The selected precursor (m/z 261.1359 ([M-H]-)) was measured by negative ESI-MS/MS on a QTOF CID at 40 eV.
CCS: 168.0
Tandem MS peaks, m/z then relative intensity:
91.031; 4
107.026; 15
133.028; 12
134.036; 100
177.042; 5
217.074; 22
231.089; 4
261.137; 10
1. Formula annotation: C13H18N4O2
2. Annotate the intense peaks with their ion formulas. 231.089 C11H11N4O2-; 217.074 C10H9N4O2-; 177.042 C7H5N4O2-; 134.036 C6H4N3O-
3. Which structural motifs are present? amide; pyridine; imidazole
4. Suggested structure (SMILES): c12nc(C(=O)NC(C)(CC)CC)ccc1[nH]c(=O)[nH]2
